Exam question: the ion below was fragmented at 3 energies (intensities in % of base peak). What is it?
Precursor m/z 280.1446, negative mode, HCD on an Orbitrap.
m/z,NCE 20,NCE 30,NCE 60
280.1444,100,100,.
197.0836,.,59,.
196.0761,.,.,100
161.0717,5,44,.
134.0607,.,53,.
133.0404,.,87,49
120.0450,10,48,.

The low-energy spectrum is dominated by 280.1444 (C17H18N3O-), the high-energy spectrum by 196.0761 (C13H10NO-).
Q: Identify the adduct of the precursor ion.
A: [M-H]-
Q: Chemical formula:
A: C17H19N3O
Q: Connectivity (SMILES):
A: Cc1ccc(N(CC2=NCCN2)c2cccc(O)c2)cc1
Q: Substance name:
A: phentolamine
